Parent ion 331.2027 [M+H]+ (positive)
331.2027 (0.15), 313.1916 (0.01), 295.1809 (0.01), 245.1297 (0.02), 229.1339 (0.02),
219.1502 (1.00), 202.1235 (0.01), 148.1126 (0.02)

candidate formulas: C9H27FN8O2S (-2.3 ppm), C19H26N2O3 (+3.3 ppm), C13H28F2N2O5 (-3.6 ppm), C9H24F2N8O3 (+4.5 ppm); 26 CHNOPSFCl formulas within 10 ppm
formula: C19H26N2O3
rdbe: 8
smiles: Cc1cc(C)c(N2CCC(NC(=O)C3(O)CCCC3)C2=O)c(C)c1
instrument: Bruker timsTOF Pro 2
collision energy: 20 eV
ccs: 184.0
